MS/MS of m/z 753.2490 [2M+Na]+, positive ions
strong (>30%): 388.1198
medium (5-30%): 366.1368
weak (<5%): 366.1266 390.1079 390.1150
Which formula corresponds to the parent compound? C18H23NO5S. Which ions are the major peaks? 388.1198 C18H23NNaO5S+. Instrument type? Bruker timsTOF Pro 2. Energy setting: 20 eV. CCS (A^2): 268.0.
